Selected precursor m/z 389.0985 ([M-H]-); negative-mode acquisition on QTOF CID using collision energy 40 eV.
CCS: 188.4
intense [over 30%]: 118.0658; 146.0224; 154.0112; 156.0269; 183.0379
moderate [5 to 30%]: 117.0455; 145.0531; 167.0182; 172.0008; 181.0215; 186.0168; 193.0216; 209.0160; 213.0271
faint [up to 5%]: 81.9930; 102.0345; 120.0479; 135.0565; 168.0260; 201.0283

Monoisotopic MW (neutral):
390.1052
Possible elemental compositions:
C14H22F4N2O2S2 (-0.3 ppm), C17H13F3N6O2 (+1.5 ppm), C24H16F2O3 (-2.5 ppm), C17H18F4N2O2S (+8.4 ppm), C15H21ClFN4O3P (+8.7 ppm); 171 CHNOPSFCl formulas within 10 ppm
Elemental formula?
C17H13F3N6O2
Precursor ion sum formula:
C17H12F3N6O2-
MS2 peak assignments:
186.0168 C8H3F3NO-, 183.0379 C8H5F2N2O-, 156.0269 C7H4F2NO-, 154.0112 C7H2F2NO-, 146.0224 C6H3F3N-
How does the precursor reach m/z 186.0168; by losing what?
C9H9N5O
Candidate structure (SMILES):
O=C(Cn1nnc(-c2ccccc2)n1)NCC(=O)Nc1ccc(F)c(F)c1F
